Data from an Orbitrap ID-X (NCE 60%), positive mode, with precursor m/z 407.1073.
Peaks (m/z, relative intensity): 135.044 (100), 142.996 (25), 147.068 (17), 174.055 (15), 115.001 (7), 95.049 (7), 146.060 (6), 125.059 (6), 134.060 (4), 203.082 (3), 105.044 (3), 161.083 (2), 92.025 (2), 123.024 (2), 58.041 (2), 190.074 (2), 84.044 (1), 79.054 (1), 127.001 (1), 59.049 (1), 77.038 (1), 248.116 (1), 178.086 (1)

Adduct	[M+H]+
Formula	C19H19FN2O5S
Smiles	COCCNc1oc(-c2ccc(OC)cc2)nc1S(=O)(=O)c1ccc(F)cc1
